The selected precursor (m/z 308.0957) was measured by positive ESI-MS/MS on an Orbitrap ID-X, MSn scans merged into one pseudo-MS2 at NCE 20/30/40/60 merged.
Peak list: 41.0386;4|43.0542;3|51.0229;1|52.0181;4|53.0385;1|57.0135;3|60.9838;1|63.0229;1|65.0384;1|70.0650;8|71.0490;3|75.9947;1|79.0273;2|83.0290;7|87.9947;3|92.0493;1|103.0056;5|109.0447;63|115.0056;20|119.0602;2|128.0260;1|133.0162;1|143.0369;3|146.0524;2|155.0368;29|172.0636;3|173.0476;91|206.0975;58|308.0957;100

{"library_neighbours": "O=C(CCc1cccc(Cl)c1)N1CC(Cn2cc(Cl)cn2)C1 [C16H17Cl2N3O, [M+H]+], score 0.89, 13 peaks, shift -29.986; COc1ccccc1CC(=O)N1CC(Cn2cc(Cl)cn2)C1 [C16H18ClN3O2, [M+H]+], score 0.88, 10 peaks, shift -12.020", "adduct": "[M+H]+", "neutral_mass": "307.0888", "formula": "C15H15ClFN3O", "diagnostic_ions": "109.0447 = fluorobenzyl", "smiles": "c1(CC(=O)N2CC(Cn3cc(Cl)cn3)C2)ccc(F)cc1"}
